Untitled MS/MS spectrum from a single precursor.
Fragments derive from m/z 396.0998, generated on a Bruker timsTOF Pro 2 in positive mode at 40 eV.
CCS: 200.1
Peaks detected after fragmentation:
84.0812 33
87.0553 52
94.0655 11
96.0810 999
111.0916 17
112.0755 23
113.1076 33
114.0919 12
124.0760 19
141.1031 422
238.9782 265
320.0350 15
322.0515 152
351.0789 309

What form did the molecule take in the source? [M+H]+
exact_mass_neutral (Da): 395.0916
Q: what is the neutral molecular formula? C17H19Cl2N5O2
From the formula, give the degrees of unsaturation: 10
Annotated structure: NC(=O)CN1CCCC(NC(=O)c2ccn(-c3ccc(Cl)cc3Cl)n2)C1
